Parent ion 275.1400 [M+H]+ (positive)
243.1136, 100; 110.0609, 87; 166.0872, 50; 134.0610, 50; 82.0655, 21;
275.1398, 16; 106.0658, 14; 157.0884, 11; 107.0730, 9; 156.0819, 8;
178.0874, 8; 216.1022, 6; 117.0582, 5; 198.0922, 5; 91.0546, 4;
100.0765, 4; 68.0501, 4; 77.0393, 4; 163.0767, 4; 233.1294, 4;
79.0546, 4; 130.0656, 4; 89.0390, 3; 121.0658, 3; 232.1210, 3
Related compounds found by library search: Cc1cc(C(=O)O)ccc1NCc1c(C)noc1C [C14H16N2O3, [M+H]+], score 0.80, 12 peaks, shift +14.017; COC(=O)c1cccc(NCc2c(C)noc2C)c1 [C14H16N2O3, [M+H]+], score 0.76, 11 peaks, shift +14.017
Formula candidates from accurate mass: C10H21F3N2OS (+0.2 ppm), C12H19FN2O4 (-0.6 ppm), C15H18N2O3 (+3.6 ppm), C10H19ClN6O (+6.7 ppm); 20 CHNOPSFCl formulas within 10 ppm
Formula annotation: C15H18N2O3
Which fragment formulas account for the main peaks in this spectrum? 243.1136 C14H15N2O2+; 178.0874 C10H12NO2+; 166.0872 C9H12NO2+; 134.0610 C8H8NO+; 110.0609 C6H8NO+; 107.0730 C7H9N+; 106.0658 C7H8N+; 82.0655 C5H8N+
Enter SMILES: COC(=O)c1ccc(NCc2c(C)noc2C)c(C)c1
Which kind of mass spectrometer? Bruker timsTOF Pro 2
CE: stepped 20/40/60 eV
CCS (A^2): 171.5
